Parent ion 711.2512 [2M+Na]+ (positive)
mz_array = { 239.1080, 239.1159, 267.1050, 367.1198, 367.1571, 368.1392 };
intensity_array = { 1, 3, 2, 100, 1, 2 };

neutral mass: 344.1307
formula: C17H20N4O2S
groups: amide, tertiary amine, benzene ring, piperidine, thiazole
smiles: O=C(CN1CCCC(C(=O)Nc2ccccc2)C1)Nc1nccs1
instrument: Bruker timsTOF Pro 2
collision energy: 20/40/60 eV combined
ccs: 246.9
